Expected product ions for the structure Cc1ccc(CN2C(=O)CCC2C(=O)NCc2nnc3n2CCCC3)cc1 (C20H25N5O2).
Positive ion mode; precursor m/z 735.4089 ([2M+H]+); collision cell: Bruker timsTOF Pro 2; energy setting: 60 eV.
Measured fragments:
105.071 (28, C8H9+), 153.115 (19, C7H13N4+), 264.147 (26, C12H18N5O2+), 276.146 (4, C13H18N5O2+), 368.209 (100, C20H26N5O2+)
Ion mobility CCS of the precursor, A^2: 268.9
